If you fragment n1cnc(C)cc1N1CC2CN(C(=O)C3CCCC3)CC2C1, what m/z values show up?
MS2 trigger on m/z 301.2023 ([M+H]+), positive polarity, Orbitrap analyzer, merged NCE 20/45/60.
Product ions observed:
301.202 100
205.145 43
69.070 38
95.060 7
229.134 4
